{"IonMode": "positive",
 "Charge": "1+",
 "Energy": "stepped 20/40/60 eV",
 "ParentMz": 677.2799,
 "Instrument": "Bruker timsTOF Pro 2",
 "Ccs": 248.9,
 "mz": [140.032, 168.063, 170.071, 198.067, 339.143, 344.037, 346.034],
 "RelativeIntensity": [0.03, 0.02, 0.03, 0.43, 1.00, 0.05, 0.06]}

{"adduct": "[2M+H]+", "neutral_mass": "338.1354", "formula": "C16H17F3N4O", "fragments": "198.067 C11H8N3O+", "smiles": "CCN(CCC(F)(F)F)C(=O)c1cccc(Nc2cnccn2)c1"}
